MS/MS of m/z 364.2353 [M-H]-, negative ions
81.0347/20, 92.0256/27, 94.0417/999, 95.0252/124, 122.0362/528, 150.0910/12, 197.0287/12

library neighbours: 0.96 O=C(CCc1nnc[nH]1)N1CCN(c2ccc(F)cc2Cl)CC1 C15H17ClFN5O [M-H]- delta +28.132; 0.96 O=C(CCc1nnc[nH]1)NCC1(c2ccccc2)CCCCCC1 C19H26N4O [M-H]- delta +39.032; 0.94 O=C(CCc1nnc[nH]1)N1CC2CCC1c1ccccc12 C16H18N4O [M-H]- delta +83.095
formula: C18H31N5O3
fragments: 122.0362 C5H4N3O-, 94.0417 C4H4N3-
smiles: CCC(C)(O)CN1CC2(C1)CN(C(=O)CCc1nnc[nH]1)CC(C)(C)O2
instrument: Bruker timsTOF Pro 2
collision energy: 60 eV
ccs: 188.1
